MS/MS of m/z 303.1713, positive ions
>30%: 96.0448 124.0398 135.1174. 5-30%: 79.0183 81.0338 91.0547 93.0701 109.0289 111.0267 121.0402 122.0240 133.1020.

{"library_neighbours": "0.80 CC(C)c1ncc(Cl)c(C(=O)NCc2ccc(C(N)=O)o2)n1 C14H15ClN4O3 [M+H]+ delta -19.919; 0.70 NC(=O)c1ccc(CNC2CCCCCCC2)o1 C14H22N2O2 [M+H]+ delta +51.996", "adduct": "[M+H-H2O]+", "neutral_mass": "320.1736", "formula": "C17H24N2O4", "name": "5-{[(3-cyclohexyl-3-hydroxycyclobutyl)formamido]methyl}furan-2-carboxamide", "smiles": "NC(=O)c1ccc(CNC(=O)C2CC(O)(C3CCCCC3)C2)o1", "instrument": "Bruker timsTOF Pro 2", "collision_energy": "40 eV", "ccs": "168.3"}
